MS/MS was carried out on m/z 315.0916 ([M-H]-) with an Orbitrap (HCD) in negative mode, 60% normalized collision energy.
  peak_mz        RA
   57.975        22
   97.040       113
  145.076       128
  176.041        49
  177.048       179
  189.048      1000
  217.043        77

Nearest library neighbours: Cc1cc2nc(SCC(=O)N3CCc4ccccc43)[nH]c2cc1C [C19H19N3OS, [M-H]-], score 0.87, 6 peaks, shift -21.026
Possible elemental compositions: C12H20ClF3N2S (+0.3 ppm), C15H16N4O2S (-1.6 ppm), C15H22ClO3P (-2.0 ppm), C7H18ClFN8OS (-2.6 ppm), C10H19F3N4S2 (-4.6 ppm); 26 CHNOPSFCl formulas within 5 ppm
Neutral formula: C15H16N4O2S
Formula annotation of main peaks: 189.048 C10H9N2S-, 177.048 C9H9N2S-, 145.076 C9H9N2-
Best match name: 2-[(5,6-dimethyl-1H-benzimidazol-2-yl)sulfanyl]-N-(5-methyl-1,2-oxazol-3-yl)acetamide
SMILES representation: Cc1cc(NC(=O)CSc2nc3cc(C)c(C)cc3[nH]2)no1
